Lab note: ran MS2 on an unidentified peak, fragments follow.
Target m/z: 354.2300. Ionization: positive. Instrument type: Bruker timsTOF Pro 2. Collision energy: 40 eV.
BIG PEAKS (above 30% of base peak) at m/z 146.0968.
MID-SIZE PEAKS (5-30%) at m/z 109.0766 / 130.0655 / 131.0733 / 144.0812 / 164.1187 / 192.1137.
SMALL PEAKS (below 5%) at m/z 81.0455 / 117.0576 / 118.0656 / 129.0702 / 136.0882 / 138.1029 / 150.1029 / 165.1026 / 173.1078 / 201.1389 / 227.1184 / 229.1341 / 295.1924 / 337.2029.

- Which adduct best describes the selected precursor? [M+H]+
- Based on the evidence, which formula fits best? C20H27N5O
- Connectivity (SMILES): CCn1nccc1C1NC(=O)CCC1NC1CCc2cccnc2CC1
- What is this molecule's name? 5-({5H,6H,7H,8H,9H-cyclohepta[b]pyridin-7-yl}amino)-6-(1-ethyl-1H-pyrazol-5-yl)piperidin-2-one
